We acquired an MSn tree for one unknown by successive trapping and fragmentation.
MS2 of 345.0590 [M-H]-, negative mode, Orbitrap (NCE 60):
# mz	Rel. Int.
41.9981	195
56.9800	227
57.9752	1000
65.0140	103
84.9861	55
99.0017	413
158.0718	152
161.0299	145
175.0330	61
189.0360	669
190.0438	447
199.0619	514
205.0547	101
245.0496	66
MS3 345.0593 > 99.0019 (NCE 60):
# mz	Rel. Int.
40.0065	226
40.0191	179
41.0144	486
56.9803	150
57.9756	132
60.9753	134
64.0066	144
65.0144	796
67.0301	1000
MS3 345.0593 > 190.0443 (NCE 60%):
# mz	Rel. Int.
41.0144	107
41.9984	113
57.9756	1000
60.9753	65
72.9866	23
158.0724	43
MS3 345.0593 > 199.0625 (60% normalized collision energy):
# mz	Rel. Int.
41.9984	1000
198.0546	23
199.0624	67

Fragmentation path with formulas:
C14H13N6OS2- -(C11H10N4OS)-> C3H3N2S-
C14H13N6OS2- -(C5H5N3OS)-> C9H8N3S-
1. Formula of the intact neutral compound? C14H14N6OS2
2. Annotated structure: Cc1ccc(-c2nnc(SCC(=O)Nc3nccs3)n2N)cc1
